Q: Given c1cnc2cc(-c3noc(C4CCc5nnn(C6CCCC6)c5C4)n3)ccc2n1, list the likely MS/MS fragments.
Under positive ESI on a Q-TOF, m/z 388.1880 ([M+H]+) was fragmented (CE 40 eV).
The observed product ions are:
67.0545 : 12 [C5H7+]; 94.0652 : 36; 122.0718 : 72 [C6H8N3+]; 171.0671 : 100 [C9H7N4+]; 172.0510 : 22; 197.0463 : 25 [C10H5N4O+]; 292.1198 : 57; 320.1255 : 13 [C16H14N7O+]
CCS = 195.8
